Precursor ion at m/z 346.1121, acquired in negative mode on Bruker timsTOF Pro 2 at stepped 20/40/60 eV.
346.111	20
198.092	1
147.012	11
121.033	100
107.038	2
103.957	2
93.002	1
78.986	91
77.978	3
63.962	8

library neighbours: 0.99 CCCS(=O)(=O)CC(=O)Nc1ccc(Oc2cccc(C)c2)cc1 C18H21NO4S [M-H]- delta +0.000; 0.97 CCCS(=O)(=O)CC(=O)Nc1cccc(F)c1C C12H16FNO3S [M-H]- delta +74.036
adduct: [M-H]-
formula: C18H21NO4S
fragments: 147.012 C5H7O3S-, 121.033 C4H9O2S-, 78.986 CH3O2S-, 77.978 CH2O2S-, 63.962 O2S-
smiles: N(C(=O)CS(=O)(=O)CCC)c1ccc(Oc2ccc(C)cc2)cc1
